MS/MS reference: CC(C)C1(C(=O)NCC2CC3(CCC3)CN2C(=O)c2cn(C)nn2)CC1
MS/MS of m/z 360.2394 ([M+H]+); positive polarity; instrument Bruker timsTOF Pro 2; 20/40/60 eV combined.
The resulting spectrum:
83.086:115 107.086:76 111.081:411 124.113:121 176.119:77 232.156:715 233.202:134 249.197:62 251.213:67 291.207:134 360.240:999
